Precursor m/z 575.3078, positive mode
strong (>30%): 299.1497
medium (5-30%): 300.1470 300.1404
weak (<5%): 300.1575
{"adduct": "[2M+Na]+", "neutral_mass": "276.1586", "formula": "C14H20N4O2", "instrument": "Bruker timsTOF Pro 2", "collision_energy": "20 eV", "ccs": "226.7"}
